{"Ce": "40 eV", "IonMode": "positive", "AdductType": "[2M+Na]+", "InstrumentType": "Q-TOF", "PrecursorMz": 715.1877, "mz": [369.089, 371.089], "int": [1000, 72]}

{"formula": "C17H18N2O4S"}
